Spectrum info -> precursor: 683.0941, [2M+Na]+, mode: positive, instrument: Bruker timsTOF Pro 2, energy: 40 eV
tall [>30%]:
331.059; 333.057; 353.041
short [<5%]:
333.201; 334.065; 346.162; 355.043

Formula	C15H11ClN4O3
Fragments	353.041 C15H11ClN4NaO3+
Rdbe	12
